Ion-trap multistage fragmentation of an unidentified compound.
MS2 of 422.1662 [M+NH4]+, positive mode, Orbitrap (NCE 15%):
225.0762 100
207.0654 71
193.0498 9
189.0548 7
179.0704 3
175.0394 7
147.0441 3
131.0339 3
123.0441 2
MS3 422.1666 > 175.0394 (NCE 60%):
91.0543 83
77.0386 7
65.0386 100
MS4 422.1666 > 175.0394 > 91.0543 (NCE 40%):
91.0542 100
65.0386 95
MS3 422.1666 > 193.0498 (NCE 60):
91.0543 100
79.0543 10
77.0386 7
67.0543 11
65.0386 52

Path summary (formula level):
C17H28NO11+ -(C7H21NO8)-> C10H7O3+ -(C3O3)-> C7H7+
C17H28NO11+ -(C7H19NO7)-> C10H9O4+
From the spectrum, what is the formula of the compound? C17H24O11
Based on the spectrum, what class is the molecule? Lipids and lipid-like molecules > Prenol lipids > Terpene glycosides
Biosynthetic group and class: Terpenoids / Monoterpenoids
Substance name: Gardenoside
Give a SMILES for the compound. COC(=O)C1=COC(OC2OC(CO)C(O)C(O)C2O)C2C1C=CC2(O)CO
Reported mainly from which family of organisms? Rubiaceae
